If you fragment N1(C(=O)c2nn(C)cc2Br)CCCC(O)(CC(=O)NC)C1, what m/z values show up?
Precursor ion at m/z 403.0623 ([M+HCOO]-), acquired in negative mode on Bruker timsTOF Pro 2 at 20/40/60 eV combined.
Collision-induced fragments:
78.9208, 0.15 "Br-"; 284.0044, 1.00 "C10H11BrN3O2-"; 357.0485, 0.10; 357.0576, 0.51 "C13H18BrN4O3-"
